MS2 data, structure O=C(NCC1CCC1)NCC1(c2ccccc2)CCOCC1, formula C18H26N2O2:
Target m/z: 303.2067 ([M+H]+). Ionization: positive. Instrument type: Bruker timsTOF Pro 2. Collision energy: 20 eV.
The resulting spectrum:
tall (above 30% of base peak): 86.0965 129.0703 157.1018 175.1124 192.1389 303.2066 | medium (5-30%): 91.0543 131.0859 218.1182 | short (below 5%): 69.0703 129.1028 145.1012
Ion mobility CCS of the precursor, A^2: 175.1
